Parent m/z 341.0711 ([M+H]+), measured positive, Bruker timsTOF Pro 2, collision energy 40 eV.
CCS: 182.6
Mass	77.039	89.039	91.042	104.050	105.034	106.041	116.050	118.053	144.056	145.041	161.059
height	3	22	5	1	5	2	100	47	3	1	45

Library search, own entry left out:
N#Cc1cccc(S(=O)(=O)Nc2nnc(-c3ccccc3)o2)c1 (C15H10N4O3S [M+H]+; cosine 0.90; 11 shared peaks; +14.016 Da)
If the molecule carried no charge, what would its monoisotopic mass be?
340.0630
Proposed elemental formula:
C16H12N4O3S
In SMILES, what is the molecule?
Cc1cc(C#N)ccc1S(=O)(=O)Nc1nnc(-c2ccccc2)o1
